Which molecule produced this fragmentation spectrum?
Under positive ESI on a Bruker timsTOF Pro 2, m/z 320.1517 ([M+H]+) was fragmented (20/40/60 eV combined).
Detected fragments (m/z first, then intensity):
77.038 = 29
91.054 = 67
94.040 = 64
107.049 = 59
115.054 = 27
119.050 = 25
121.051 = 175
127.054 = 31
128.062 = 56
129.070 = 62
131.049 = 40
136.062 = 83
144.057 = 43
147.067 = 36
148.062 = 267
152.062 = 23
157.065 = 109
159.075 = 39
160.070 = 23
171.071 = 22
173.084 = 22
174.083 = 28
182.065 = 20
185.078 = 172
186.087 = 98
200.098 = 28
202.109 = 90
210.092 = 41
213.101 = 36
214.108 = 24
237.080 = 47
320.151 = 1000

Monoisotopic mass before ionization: 319.1433. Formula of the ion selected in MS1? C18H18N5O+. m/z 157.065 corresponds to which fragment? C11H9O+. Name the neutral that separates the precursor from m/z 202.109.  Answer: C8H6O. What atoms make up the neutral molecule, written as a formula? C18H17N5O. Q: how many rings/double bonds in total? 13. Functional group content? benzene ring; piperidine. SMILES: C1=CC2(CCCN(c3nccn4cnnc34)C2)Oc2ccccc21.
